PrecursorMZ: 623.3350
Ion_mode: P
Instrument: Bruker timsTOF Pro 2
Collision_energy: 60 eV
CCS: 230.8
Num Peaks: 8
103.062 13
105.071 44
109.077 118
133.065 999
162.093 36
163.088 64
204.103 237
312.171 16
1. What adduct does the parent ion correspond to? [2M+H]+
2. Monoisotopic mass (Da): 311.1634
3. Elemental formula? C18H21N3O2
4. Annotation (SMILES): Cc1cc(C)cc(C(=O)NCCC(=O)NCc2cccnc2)c1
